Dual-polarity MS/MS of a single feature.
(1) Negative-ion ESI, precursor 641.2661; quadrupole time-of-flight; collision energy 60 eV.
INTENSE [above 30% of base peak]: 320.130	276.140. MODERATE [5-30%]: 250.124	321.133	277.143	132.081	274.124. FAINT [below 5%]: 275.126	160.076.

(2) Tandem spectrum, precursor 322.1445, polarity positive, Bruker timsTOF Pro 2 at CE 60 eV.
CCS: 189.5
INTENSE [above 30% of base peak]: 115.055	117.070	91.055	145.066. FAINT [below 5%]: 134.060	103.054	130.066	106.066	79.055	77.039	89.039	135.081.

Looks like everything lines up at 321.1367 from 641.2661 as [2M-H]-; 321.1372 from 322.1445 as [M+H]+ neutral.
formula	C20H19NO3
fragments	from the [2M-H]- precursor, 320.130 C20H18NO3-, 276.140 C19H18NO-, 274.124 C19H16NO-, 250.124 C17H16NO-, 132.081 C9H10N-
smiles	O=C(Nc1ccc(C2CC2C(=O)O)cc1)c1ccc2c(c1)CCC2
